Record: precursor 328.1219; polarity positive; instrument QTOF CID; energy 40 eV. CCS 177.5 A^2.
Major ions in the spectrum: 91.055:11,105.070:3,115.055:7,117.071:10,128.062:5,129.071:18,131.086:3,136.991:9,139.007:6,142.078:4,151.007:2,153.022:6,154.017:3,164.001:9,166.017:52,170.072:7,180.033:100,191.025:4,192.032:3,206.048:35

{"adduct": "[M+H]+", "formula": "C18H18ClN3O", "smiles": "N#Cc1cnc(N2CCC(c3ccccc3)C(CO)C2)c(Cl)c1"}
